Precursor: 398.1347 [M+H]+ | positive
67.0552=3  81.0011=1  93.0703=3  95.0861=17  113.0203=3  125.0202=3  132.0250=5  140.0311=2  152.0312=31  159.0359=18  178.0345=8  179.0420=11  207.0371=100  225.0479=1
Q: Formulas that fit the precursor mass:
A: C18H21F2N3O3S (+0.6 ppm), C20H25ClFNO2S (-1.1 ppm), C20H19F4NO3 (-6.8 ppm), C16H29ClNO4PS (+7.8 ppm), C21H17F2N3O3 (+9.1 ppm); 141 CHNOPSFCl formulas within 10 ppm
Q: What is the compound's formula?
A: C18H21F2N3O3S
Q: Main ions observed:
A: 207.0371 C10H5F2N2O+, 179.0420 C9H5F2N2+, 95.0861 C7H11+, 67.0552 C5H7+
Q: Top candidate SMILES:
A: CS(=O)(=O)CC1CCC(NC(=O)c2ccn(-c3ccc(F)cc3F)n2)CC1
Q: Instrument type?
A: Bruker timsTOF Pro 2
Q: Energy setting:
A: 60 eV
Q: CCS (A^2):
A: 201.9
